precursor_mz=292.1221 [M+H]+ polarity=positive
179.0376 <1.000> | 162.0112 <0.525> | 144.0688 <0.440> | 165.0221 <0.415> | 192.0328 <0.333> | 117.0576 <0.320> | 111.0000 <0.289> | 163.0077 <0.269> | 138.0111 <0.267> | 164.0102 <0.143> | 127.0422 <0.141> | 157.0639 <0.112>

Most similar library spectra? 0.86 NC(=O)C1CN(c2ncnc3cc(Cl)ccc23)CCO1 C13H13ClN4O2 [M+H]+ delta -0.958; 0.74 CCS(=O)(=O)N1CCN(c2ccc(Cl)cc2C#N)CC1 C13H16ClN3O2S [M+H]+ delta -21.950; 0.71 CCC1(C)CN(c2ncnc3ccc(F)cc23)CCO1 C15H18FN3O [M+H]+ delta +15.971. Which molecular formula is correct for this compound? C15H18ClN3O. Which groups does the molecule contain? benzene ring; morpholine; pyrimidine; aryl chloride. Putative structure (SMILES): CC(C)C1CN(c2ncnc3cc(Cl)ccc23)CCO1. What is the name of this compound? 7-chloro-4-[2-(propan-2-yl)morpholin-4-yl]quinazoline. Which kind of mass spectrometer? Bruker timsTOF Pro 2. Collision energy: 60 eV. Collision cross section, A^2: 167.7.
